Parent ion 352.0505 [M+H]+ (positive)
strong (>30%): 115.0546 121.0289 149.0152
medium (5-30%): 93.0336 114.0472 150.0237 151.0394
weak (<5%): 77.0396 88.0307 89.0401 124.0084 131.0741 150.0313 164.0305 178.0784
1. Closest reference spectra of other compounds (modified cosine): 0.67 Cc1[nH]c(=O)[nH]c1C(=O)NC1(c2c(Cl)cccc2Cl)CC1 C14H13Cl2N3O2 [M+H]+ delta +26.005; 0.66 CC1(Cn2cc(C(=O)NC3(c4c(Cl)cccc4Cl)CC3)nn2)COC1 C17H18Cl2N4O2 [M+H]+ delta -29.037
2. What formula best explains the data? C17H15Cl2NO3
3. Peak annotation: 149.0152 C9H6Cl+; 121.0289 C7H5O2+; 115.0546 C9H7+
4. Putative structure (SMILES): O=C(NC1(c2c(Cl)cccc2Cl)CC1)c1occ2c1CCOC2
5. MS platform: Bruker timsTOF Pro 2
6. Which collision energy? 60 eV
7. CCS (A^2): 177.8
